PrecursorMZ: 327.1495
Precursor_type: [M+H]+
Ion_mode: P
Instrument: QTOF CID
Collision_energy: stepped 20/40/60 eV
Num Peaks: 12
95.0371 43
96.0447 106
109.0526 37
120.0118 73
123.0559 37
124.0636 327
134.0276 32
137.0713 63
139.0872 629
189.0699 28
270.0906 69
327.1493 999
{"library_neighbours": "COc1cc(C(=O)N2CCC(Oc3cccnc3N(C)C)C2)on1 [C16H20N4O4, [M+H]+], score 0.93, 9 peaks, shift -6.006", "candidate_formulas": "C14H28ClO4P (+2.6 ppm), C14H22N4O3S (+2.9 ppm), C12H19FN8S (-4.7 ppm), C15H15FN8 (+5.7 ppm); 42 CHNOPSFCl formulas within 10 ppm", "formula": "C14H22N4O3S", "fragments": "139.0872 C7H11N2O+; 124.0636 C6H8N2O+; 96.0447 C5H6NO+", "smiles": "CN(C)c1ncccc1OC1CCN(S(=O)(=O)N2CCC2)C1", "name": "3-{[(3S)-1-(azetidine-1-sulfonyl)pyrrolidin-3-yl]oxy}-N,N-dimethylpyridin-2-amine"}
